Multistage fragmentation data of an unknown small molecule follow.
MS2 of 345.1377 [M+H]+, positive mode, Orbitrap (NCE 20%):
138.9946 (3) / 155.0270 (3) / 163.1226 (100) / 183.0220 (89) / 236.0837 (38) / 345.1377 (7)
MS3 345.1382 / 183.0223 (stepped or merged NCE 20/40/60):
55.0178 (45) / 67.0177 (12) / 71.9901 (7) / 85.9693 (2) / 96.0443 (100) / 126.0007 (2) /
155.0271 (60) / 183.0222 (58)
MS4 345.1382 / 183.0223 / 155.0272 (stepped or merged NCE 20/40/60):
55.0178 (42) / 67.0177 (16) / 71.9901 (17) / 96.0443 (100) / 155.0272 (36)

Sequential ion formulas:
C17H21N4O2S+, minus C10H14N2 gives C7H7N2O2S+, minus CO gives C6H7N2OS+
Based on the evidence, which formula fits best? C17H20N4O2S. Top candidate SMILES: c1(C)cc(=O)nc(SCC(=O)N2CCN(c3ccccc3)CC2)[nH]1.
